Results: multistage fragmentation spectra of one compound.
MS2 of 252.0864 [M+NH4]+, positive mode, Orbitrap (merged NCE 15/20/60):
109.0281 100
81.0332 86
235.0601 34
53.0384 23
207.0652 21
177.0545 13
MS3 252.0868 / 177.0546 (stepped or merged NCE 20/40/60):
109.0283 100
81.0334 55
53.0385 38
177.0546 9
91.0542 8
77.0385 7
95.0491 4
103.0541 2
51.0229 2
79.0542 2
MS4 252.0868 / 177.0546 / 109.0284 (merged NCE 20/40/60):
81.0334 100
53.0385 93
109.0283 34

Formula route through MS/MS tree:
C12H14NO5+, minus C2H5NO2 gives C10H9O3+, minus C4H4O gives C6H5O2+
{"formula": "C12H10O5", "class": "Organic oxygen compounds / Organooxygen compounds", "smiles": "O=Cc1ccc(COCc2ccc(C=O)o2)o1", "name": "Cirsiumaldehyde"}
